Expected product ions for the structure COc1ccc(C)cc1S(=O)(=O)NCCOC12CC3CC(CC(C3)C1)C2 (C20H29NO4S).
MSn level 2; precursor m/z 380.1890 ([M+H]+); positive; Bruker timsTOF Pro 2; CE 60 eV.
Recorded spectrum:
> 30 % | 135.117
5–30 % | 79.055; 93.070; 107.087
≤ 5 % | 77.039; 91.055
